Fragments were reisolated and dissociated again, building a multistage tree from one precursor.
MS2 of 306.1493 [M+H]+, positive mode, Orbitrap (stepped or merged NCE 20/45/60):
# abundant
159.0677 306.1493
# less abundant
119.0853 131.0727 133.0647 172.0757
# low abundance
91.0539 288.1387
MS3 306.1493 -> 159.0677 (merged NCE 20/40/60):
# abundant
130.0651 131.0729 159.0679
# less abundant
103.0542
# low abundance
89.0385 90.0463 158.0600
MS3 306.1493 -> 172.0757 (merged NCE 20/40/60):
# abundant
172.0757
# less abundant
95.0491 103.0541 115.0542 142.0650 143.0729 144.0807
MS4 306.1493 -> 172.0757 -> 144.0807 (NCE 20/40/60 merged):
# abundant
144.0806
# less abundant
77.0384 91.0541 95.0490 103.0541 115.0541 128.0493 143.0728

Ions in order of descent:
C20H20NO2+ -(C10H11O)-> C10H9NO+
C20H20NO2+ -(C9H10O)-> C11H10NO+ -(CO)-> C10H10N+
{"formula": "C20H19NO2", "smiles": "c1cc(C(=O)COc2cccc3ccc(C)nc23)cc(C)c1C", "name": "1-(3,4-dimethylphenyl)-2-[(2-methyl-8-quinolinyl)oxy]ethanone"}
